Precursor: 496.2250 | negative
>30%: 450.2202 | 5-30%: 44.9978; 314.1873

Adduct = [M+HCOO]-
Formula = C26H30FN3O3
Fragments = 450.2202 C26H29FN3O3-; 314.1873 C18H24N3O2-
Smiles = O=C(NC(CN1CCCC1=O)c1ccccc1)C1CCCN(C(=O)Cc2ccc(F)cc2)C1
Instrument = Orbitrap ID-X
Collision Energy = NCE 15
